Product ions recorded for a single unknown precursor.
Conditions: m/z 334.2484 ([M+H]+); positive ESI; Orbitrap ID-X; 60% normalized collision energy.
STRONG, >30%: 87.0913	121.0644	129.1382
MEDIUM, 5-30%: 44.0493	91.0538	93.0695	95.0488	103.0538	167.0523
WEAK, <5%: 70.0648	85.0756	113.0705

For [M+H]+ the neutral molecule weighs 334.2484 - 1.0073 = 333.2411.
The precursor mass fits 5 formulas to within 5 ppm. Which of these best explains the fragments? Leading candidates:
C14H32ClN7 +1.1 ppm, 51%
C19H31N3O2 -1.5 ppm, 98%
C12H28FN9O +3.1 ppm, 59%
C12H31N9S -3.6 ppm, 56%
C16H32FN3O3 -4.9 ppm, 52%
Final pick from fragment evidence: C19H31N3O2, at -1.5 ppm, RDBE 6.
Major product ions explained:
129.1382 C7H17N2+, loss of C12H15NO2
121.0644 C8H9O+, loss of C11H23N3O
103.0538 C8H7+, loss of C11H25N3O2
93.0695 C7H9+, loss of C12H23N3O2
91.0538 C7H7+, loss of C12H25N3O2; benzyl/tropylium
87.0913 C4H11N2+, loss of C15H21NO2
44.0493 C2H6N+, loss of C17H26N2O2
Parts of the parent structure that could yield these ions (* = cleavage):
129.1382 *N1CCN(C(C)C)CC1
103.0538 *c1ccc(C(*)C)cc1
87.0913 *N1CCN(*)CC1
Note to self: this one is CC(C)Oc1ccc(C(C)NC(=O)N2CCN(C(C)C)CC2)cc1, C19H31N3O2.
